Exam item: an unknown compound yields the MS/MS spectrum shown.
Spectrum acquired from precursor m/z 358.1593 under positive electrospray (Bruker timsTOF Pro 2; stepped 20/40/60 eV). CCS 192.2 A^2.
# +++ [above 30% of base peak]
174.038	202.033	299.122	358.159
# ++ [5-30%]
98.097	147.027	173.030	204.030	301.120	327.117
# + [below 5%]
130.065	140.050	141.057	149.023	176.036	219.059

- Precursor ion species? [M+H]+
- What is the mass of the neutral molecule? 357.1511
- Any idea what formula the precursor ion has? C19H24N3O2S+
- Which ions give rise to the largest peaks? 327.117 C18H19N2O2S+, 299.122 C17H19N2OS+, 202.033 C11H8NOS+, 174.038 C10H8NS+, 98.097 C6H12N+
- Which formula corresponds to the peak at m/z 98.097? C6H12N+
- Name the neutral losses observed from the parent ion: CH5N (methylamine) to 327.117
- Which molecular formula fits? C19H23N3O2S
- how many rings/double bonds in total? 10
- functional_groups: amide; pyridine; thiophene
- Any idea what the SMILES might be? CNC(=O)C1(NC(=O)c2ccc(-c3cccs3)nc2C)CCCCC1
